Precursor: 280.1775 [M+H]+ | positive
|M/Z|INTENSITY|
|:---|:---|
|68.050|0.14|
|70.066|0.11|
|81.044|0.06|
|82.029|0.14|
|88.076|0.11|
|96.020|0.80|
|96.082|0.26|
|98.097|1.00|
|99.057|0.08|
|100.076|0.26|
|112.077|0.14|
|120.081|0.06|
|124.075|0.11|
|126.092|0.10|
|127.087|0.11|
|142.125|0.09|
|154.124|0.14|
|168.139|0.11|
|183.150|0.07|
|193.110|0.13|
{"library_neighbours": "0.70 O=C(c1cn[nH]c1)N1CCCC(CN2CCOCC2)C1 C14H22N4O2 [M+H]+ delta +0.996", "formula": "C13H21N5O2", "fragments": "98.097 C6H12N+, 96.082 C6H10N+, 96.020 C3H2N3O+", "smiles": "CCC1CN(C(=O)c2c[nH]nn2)CC1N1CCOCC1", "instrument": "Bruker timsTOF Pro 2", "collision_energy": "40 eV", "ccs": "233.1"}
